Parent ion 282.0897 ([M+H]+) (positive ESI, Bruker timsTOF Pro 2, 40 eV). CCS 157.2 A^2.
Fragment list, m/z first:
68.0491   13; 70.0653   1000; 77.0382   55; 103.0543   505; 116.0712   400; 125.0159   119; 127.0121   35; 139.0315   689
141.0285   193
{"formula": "C14H16ClNO3", "smiles": "O=C(O)C1CCCN1C(=O)CCc1cccc(Cl)c1", "name": "(2R)-1-[3-(3-chlorophenyl)propanoyl]pyrrolidine-2-carboxylic acid"}
